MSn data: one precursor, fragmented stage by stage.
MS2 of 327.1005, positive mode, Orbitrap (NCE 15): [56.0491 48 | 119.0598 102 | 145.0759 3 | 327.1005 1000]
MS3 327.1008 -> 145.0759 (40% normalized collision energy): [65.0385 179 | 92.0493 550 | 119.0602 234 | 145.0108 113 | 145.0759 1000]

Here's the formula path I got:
C17H16ClN4O+ -(C8H7ClN2O)-> C9H9N2+
Adduct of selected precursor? [M+H]+. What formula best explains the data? C17H15ClN4O. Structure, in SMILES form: O=C(Nc1cccc(Cl)c1)N1CC(n2cnc3ccccc32)C1.
